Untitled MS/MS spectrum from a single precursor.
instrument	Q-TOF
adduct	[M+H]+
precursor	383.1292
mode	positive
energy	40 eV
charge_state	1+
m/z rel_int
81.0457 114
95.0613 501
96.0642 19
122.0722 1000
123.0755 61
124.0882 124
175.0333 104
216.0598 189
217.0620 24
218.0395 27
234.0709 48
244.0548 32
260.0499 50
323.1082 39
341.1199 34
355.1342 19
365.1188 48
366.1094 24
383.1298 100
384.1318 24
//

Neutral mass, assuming [M+H]+: 383.1292 - 1.0073 = 382.1219 Da.
Formula: C18H18N6O2S, +1.9 ppm, RDBE 13 (one of 148 candidates at 10 ppm).
Main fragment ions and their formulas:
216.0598 C11H10N3S+, loss of C7H9N3O2
175.0333 C9H7N2S+, loss of C9H12N4O2
124.0882 C6H10N3+, loss of C12H9N3O2S
122.0722 C6H8N3+, loss of C12H11N3O2S
95.0613 C5H7N2+, loss of C13H12N4O2S
Cleaved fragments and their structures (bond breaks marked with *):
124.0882 *c1cc(C)nc(NC)n1
122.0722 *c1cc(C)nc(NC)n1
95.0613 *c1cc(C)nc(*)n1
Compound: CNc1nc(C)cc(C(=O)Nc2nc(-c3ccc(NC(C)=O)cc3)cs2)n1; Formula: C18H18N6O2S
